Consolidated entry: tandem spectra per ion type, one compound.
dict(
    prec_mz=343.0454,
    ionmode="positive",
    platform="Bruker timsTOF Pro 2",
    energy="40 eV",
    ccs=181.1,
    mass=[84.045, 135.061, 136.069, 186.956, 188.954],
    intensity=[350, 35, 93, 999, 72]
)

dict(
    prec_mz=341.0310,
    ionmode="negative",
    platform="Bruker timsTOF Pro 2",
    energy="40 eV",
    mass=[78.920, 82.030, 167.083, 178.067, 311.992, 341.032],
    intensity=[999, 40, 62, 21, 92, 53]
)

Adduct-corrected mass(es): 342.0381 from 343.0454 as [M+H]+; 342.0383 from 341.0310 as [M-H]-.
{"formula": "C14H16BrFN2O2", "fragments": "from the [M+H]+ precursor, 186.956 C7H5BrF+; 136.069 C9H9F+; 135.061 C9H8F+; 84.045 C4H6NO+", "smiles": "CCC(NC(=O)C1CCC(=O)N1)c1cc(F)cc(Br)c1"}
